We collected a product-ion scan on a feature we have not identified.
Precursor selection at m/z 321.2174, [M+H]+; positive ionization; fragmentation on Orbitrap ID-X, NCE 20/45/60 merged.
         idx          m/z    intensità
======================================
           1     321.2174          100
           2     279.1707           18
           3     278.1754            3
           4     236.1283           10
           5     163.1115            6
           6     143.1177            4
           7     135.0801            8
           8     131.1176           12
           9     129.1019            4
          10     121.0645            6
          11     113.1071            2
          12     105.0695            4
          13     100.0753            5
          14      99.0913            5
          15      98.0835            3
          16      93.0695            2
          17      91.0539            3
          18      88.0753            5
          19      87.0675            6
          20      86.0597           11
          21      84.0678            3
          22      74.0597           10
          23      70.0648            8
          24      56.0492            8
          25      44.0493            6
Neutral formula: C18H28N2O3. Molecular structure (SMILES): Cc1ccc(C(C)C)c(OCC(=O)N2CCN(CCO)CC2)c1.
